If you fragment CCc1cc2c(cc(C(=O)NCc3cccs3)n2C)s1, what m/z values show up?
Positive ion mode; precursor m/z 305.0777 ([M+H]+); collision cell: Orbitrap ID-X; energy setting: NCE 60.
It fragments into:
44.979:2.6;53.038:3.1;97.010:100.0 (C5H5S+);123.026:69.3;137.029:2.7 (C7H7NS+);149.029:4.1 (C8H7NS+);164.053:25.1 (C9H10NS+);166.068:2.0 (C9H12NS+);192.048:74.1 (C10H10NOS+)
